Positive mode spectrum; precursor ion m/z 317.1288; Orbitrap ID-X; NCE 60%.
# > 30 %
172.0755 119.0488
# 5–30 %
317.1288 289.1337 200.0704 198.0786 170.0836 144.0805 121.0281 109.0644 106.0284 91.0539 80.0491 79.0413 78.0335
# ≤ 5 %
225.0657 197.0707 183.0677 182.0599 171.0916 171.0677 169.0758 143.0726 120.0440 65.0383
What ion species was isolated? [M+H]+. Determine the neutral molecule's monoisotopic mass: 316.1212. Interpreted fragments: 198.0786 C12H10N2O+; 119.0488 C8H7O+; 91.0539 C7H7+. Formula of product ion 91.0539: C7H7+. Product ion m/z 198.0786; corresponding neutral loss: C8H7O. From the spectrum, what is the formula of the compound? C20H16N2O2. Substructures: amide; ketone; benzene ring; pyridine. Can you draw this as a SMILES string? Cc1cccc(C(=O)Nc2ccc(C(=O)c3ccncc3)cc2)c1.
